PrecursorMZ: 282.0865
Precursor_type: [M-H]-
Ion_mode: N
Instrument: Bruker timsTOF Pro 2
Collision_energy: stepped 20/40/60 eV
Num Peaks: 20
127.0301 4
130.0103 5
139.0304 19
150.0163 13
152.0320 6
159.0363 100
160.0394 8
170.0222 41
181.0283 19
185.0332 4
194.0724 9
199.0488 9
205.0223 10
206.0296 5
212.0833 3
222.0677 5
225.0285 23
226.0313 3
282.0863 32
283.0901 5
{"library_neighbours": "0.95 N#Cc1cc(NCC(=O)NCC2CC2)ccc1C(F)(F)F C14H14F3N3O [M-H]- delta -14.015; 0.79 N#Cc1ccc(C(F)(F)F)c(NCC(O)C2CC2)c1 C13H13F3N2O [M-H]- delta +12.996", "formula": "C13H12F3N3O", "rdbe": "8", "smiles": "C=CCNC(=O)CNc1ccc(C(F)(F)F)c(C#N)c1"}
